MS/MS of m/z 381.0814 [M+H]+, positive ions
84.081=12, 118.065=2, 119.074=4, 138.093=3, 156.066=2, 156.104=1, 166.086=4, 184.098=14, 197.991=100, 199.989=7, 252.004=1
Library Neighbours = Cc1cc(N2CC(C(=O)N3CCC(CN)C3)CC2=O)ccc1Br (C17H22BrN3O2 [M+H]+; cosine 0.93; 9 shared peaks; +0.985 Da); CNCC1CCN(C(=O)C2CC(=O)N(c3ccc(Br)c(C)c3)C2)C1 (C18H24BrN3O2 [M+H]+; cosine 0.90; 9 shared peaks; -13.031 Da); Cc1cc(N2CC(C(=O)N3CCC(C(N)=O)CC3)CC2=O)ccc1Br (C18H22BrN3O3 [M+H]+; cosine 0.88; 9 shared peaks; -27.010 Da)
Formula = C17H21BrN2O3
Fragments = 197.991 C8H9BrN+, 184.098 C9H14NO3+, 138.093 C8H12NO+, 119.074 C8H9N+, 84.081 C5H10N+
Smiles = Cc1cc(N2CC(C(=O)N3CCC(C)(O)C3)CC2=O)ccc1Br
Instrument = Bruker timsTOF Pro 2
Collision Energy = 40 eV
Ccs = 186.7
